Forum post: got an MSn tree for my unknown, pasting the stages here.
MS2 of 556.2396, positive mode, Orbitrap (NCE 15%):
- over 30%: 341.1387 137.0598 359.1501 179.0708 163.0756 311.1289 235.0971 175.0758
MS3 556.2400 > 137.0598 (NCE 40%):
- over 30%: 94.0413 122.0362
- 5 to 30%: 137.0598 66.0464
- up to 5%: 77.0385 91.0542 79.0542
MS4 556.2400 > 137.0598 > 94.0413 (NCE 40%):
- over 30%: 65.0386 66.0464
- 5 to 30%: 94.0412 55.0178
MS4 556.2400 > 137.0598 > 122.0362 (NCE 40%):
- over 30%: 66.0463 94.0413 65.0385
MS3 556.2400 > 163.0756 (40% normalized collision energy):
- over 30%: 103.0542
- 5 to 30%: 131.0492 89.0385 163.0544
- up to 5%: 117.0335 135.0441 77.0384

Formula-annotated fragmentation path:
C26H38NO12+ -(C18H29NO10)-> C8H9O2+ -(C2H3O)-> C6H6O+
C26H38NO12+ -(C18H29NO10)-> C8H9O2+ -(CH3)-> C7H6O2+
C26H38NO12+ -(C16H27NO10)-> C10H11O2+
Adduct: [M+NH4]+
Formula: C26H34O12
Class: Organooxygen compounds / Carbohydrates and carbohydrate conjugates
Smiles: COc1ccc(C(OC2OC(CO)C(O)C(O)C2O)C(CO)Oc2ccc(C=CCO)cc2OC)cc1O
